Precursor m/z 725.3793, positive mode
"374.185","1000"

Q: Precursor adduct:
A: [2M+Na]+
Q: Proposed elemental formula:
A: C21H25N3O2
Q: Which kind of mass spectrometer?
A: Bruker timsTOF Pro 2
Q: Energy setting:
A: 60 eV
Q: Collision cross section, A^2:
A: 282.6
